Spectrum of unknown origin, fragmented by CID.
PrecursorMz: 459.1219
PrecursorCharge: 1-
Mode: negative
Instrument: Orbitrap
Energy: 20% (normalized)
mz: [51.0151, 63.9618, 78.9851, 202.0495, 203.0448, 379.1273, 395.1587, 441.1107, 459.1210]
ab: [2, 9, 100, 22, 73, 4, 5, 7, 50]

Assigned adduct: [M-H]-. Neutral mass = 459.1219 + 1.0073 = 460.1292 Da.
At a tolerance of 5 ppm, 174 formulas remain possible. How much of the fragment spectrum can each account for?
C17H24F4N2O6S +0.1 ppm, 100%
C23H25FN2O3S2 +0.2 ppm, 100%
C22H24N2O7S -2.7 ppm, 100%
Parsimony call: C22H24N2O7S (-2.7 ppm, RDBE 12) beats C17H24F4N2O6S, which covers the fragments equally but needs more heteroatom kinds.
Peak-by-peak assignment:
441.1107 C22H21N2O6S-, loss of water (H2O)
379.1273 C21H19N2O5-, loss of CH4O2S
203.0448 C10H7N2O3-, loss of C12H16O4S
202.0495 C11H8NO3-, loss of C11H15NO4S
78.9851 CH3O2S-, loss of C21H20N2O5
63.9618 O2S-, loss of C22H23N2O5
Observed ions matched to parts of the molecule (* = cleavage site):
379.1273 *CC(c1ccc(OC)c(OCC)c1)N1C(=O)c2cccc(NC(C)=O)c2C1=O
203.0448 *N1C(=O)c2cccc(NC(C)=O)c2C1=O
78.9851 *S(C)(=O)=O
Compound: Apremilast. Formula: C22H24N2O7S. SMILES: CCOc1cc(C(CS(C)(=O)=O)N2C(=O)c3cccc(NC(C)=O)c3C2=O)ccc1OC.
Identify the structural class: Organoheterocyclic compounds > Isoindoles and derivatives > Isoindolines
